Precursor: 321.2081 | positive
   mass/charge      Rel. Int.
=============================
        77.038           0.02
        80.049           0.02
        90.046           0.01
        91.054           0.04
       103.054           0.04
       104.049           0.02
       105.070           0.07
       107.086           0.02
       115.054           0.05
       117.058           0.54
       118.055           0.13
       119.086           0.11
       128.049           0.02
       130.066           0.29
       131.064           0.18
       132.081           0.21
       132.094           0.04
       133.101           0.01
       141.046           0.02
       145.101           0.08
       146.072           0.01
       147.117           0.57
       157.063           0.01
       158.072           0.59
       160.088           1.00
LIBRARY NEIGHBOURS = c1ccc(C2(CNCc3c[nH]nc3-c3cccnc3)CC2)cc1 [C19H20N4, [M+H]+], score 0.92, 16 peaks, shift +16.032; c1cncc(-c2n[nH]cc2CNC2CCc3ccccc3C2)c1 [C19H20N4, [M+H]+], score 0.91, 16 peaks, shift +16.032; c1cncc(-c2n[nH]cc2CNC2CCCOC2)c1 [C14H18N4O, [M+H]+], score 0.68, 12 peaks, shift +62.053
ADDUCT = [M+H]+
FORMULA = C20H24N4
SMILES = Cc1cc(C)c(CCNCc2c[nH]nc2-c2cccnc2)c(C)c1
INSTRUMENT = Bruker timsTOF Pro 2
COLLISION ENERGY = 40 eV
CCS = 173.6
